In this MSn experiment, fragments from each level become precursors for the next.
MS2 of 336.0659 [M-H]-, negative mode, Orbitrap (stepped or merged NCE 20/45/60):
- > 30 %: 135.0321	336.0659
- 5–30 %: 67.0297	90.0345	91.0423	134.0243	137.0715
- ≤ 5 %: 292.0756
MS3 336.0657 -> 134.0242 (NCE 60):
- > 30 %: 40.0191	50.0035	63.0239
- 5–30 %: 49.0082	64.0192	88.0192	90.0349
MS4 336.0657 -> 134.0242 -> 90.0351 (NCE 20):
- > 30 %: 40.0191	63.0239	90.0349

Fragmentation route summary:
C14H14N3O5S- -(C7H10N2O3S)-> C7H4NO2- -(CO2)-> C6H4N-
Question: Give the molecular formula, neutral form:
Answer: C14H15N3O5S
Question: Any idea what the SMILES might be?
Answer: c1cc(NS(=O)(=O)c2cnn(C3CCOC3)c2)ccc1C(=O)O
